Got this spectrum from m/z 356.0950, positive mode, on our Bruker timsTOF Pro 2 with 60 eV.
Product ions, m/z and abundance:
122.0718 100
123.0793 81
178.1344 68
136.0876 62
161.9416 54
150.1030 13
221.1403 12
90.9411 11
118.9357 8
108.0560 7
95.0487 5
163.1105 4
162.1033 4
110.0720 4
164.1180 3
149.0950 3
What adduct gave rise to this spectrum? [M+H]+. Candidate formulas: C14H18ClN5O2S (+2.1 ppm), C16H18FNO5S (-3.5 ppm), C15H19ClN3O3P (+6.9 ppm); 105 CHNOPSFCl formulas within 10 ppm. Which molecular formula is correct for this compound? C14H18ClN5O2S. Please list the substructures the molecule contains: amide, aryl chloride. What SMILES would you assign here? O=C(NCCCc1nnc2n1CCCCC2)c1snc(O)c1Cl.
